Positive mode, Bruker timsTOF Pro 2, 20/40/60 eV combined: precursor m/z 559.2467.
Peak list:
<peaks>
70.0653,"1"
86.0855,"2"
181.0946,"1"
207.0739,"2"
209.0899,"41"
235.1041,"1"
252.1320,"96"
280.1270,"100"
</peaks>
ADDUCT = [2M+H]+
FORMULA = C11H16F3N3O2
SMILES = CC1C(=O)NCCN1C1CCN(CC(F)(F)F)C1=O
